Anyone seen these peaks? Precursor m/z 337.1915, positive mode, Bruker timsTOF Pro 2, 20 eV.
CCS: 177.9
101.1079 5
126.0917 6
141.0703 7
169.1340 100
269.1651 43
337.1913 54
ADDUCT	[M+H]+
CANDIDATE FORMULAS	C21H24N2O2 (+1.3 ppm), C10H24N8O5 (-8.2 ppm), C16H22F2N6 (-9.5 ppm), C9H21F5N8 (+9.8 ppm); 32 CHNOPSFCl formulas within 10 ppm
FORMULA	C21H24N2O2
FRAGMENTS	269.1651 C17H21N2O+; 169.1340 C9H17N2O+; 141.0703 C11H9+; 126.0917 C7H12NO+; 101.1079 C5H13N2+
GROUPS	amide, benzene ring
SMILES	O=C(Cc1cccc2ccccc12)N1CCCN(C(=O)C2CC2)CC1
NAME	1-(4-cyclopropanecarbonyl-1,4-diazepan-1-yl)-2-(naphthalen-1-yl)ethan-1-one
